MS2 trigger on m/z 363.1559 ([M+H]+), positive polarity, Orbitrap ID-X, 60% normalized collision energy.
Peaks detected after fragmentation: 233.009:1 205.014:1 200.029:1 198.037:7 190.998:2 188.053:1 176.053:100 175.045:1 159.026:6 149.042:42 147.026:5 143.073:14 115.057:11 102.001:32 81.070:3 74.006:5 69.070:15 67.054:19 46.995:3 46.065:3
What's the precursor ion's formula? C19H27N2OS2+
Fragmentation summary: 176.053 C10H10NS+; 149.042 C9H9S+; 102.001 C3H4NOS+; 69.070 C5H9+; 67.054 C5H7+
Identify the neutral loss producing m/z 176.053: C9H17NOS
MolecularFormula: C19H26N2OS2
Index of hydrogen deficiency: 8
functional_groups: amide, tertiary amine, thioether, benzene ring, thiophene
Please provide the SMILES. CN(C)C(CNC(=O)CSC1CCCC1)c1csc2ccccc12
